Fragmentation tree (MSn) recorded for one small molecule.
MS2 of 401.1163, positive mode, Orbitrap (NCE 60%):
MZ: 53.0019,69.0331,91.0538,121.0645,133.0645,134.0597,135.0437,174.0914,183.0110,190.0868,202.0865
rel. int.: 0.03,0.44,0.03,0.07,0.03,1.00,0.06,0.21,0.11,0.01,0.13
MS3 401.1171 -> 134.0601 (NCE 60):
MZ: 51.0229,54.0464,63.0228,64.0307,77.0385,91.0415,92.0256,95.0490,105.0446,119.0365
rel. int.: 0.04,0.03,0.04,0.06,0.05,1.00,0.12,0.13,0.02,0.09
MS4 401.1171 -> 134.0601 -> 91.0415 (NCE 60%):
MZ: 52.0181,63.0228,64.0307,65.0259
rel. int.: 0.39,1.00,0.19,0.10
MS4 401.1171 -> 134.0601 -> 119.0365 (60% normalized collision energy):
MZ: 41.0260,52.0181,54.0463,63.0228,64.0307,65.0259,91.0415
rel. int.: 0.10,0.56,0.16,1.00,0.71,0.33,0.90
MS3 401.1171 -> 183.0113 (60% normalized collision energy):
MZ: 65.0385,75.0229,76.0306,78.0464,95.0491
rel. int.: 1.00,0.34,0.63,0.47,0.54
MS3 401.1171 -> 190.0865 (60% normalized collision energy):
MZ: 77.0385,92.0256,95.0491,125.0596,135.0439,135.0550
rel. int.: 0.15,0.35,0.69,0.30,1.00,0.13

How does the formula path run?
C20H21N2O5S+ -(C12H13NO4S)-> C8H8NO+ -(C2H3O)-> C6H5N+
C20H21N2O5S+ -(C12H13NO4S)-> C8H8NO+ -(CH3)-> C7H5NO+
C20H21N2O5S+ -(C12H14N2O2)-> C8H7O3S+
C20H21N2O5S+ -(C9H9NO3S)-> C11H12NO2+
Adduct: [M+H]+
Formula: C20H20N2O5S
Smiles: COc1ccc(-c2nc(CCNC(=O)c3cccc(S(C)(=O)=O)c3)co2)cc1
